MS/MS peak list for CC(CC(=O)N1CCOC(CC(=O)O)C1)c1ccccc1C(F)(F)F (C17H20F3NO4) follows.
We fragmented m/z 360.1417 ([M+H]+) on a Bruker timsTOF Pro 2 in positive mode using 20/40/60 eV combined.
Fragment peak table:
85.029  11
86.060  4
88.040  3
127.055  3
128.070  15
130.067  3
131.050  3
133.045  13
146.082  15
147.061  4
149.077  3
153.052  13
159.043  10
173.058  11
188.107  4
216.103  7
300.124  7
320.130  4
340.136  100
360.143  23
